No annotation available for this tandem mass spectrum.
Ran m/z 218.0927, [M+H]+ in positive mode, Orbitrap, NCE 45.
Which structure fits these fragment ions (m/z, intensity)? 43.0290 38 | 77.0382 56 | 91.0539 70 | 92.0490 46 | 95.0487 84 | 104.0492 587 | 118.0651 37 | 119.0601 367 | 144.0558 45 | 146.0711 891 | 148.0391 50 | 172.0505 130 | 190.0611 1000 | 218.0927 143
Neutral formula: C11H11N3O2. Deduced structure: CCn1cnnc1-c1ccc(C(=O)O)cc1. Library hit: 4-(4-ethyl-4H-1,2,4-triazol-3-yl)benzoic acid.
